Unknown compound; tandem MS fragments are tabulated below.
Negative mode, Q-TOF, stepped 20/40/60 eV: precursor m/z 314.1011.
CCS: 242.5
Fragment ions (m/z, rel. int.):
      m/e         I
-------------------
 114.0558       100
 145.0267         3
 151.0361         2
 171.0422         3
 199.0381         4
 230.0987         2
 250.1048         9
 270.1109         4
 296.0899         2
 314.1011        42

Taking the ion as [M-H]-, the neutral mass is 314.1011 + 1.0073 = 315.1084 Da.
Of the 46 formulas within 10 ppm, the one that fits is C15H16F3NO3 (+0.5 ppm, RDBE 7).
Working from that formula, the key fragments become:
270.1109 C14H15F3NO-, loss of carbon dioxide (CO2)
250.1048 C14H14F2NO-, loss of CHFO2
199.0381 C10H6F3O-, loss of C5H9NO2
114.0558 C5H8NO2-, loss of C10H7F3O
Structural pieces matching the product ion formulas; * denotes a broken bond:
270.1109 *C1CCCN1C(=O)CCc1ccc(C(F)(F)F)cc1
199.0381 *C(=O)CCc1ccc(C(F)(F)F)cc1
114.0558 *N1CCCC1C(=O)O
Structure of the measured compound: 1-{3-[4-(trifluoromethyl)phenyl]propanoyl}pyrrolidine-2-carboxylic acid, C15H16F3NO3, O=C(O)C1CCCN1C(=O)CCc1ccc(C(F)(F)F)cc1.
